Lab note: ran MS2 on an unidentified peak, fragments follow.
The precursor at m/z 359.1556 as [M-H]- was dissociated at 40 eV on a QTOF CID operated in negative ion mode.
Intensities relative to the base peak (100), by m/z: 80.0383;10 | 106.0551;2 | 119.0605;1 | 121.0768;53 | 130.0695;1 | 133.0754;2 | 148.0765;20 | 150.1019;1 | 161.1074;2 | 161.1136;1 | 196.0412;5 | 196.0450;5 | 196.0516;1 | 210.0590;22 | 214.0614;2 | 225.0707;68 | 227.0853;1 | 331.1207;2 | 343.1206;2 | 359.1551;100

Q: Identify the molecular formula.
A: C18H24N4O2S
Q: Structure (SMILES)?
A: CN1CCCc2ccc(S(=O)(=O)NCC3CCc4nccn4C3)cc21
Q: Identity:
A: N-({5H,6H,7H,8H-imidazo[1,2-a]pyridin-6-yl}methyl)-1-methyl-1,2,3,4-tetrahydroquinoline-7-sulfonamide
